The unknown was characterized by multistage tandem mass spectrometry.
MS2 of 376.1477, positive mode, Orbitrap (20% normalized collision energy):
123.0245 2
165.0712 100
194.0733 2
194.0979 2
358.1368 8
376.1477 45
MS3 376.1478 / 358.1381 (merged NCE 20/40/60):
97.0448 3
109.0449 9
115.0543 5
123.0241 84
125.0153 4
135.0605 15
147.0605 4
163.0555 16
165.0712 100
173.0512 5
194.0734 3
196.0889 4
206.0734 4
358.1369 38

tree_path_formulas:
C21H24ClFNO2+, minus H2O gives C21H22ClFNO+
1. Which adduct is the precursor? [M+H]+
2. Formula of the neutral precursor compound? C21H23ClFNO2
3. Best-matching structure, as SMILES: O=C(CCCN1CCC(O)(c2ccc(Cl)cc2)CC1)c1ccc(F)cc1
4. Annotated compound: haloperidol
